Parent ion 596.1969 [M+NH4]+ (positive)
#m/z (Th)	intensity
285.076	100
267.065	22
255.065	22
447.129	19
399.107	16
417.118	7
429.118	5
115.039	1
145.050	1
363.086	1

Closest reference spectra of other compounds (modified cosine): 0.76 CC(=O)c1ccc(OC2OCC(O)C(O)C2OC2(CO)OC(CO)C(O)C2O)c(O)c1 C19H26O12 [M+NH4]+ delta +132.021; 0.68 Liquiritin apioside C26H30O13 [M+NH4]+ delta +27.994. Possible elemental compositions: C19H34N2O16S (+0.3 ppm), C27H30O14 (-0.8 ppm), C23H38Cl2F2N2O4S2 (+2.2 ppm); 404 CHNOPSFCl formulas within 5 ppm. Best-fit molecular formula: C27H30O14. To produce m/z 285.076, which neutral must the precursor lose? C11H21NO9. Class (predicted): Benzenoids > Anthracenes > Anthraquinones. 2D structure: COc1c(CO)c(OC2OC(COC3OCC(O)C(O)C3O)C(O)C(O)C2O)cc2c1C(=O)c1ccccc1C2=O. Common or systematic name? damnacanthol-3-O-beta-primeveroside. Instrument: Orbitrap ID-X. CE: NCE 15%.
